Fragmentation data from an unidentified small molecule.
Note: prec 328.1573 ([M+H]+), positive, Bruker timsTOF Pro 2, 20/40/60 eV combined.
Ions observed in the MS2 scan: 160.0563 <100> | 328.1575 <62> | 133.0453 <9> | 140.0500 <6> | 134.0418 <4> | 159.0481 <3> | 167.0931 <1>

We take [M+H]+, so the intact neutral weighs 328.1573 - 1.0073 = 327.1500 Da.
Accurate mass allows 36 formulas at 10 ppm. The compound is C17H18FN5O (+1.5 ppm, 11 rings plus double bonds).
Assigned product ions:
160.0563 C10H7FN+, loss of C7H12N4O
159.0481 C10H6FN+, loss of C7H13N4O
140.0500 C10H6N+, loss of C7H13FN4O
Annotation: O=c1nc(C2CCCN(Cc3cc(F)cc4cccnc34)C2)[nH][nH]1, C17H18FN5O
